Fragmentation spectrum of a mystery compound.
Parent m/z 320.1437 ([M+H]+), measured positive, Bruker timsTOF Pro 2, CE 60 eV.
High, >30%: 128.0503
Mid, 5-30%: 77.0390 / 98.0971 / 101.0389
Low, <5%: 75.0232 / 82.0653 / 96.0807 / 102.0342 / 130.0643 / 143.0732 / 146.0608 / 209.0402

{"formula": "C16H21N3O2S", "smiles": "CC1CCCN(S(=O)(=O)c2cccc3ncccc23)C1CN"}
